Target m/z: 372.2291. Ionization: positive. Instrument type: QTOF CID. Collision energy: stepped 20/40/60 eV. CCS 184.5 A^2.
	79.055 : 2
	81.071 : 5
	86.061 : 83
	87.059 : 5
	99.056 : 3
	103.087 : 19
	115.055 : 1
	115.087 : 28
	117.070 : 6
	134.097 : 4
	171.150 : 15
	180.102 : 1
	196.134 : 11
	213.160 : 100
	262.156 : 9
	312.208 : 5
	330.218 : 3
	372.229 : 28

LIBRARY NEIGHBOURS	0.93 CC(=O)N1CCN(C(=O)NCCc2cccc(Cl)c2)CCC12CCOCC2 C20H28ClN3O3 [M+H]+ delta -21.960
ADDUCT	[M+H]+
NEUTRAL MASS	371.2209
FORMULA	C21H29N3O3
GROUPS	amide; urea; benzene ring
SMILES	N1(C(C)=O)CCN(C(=O)NC2Cc3ccccc3C2)CCC12CCOCC2
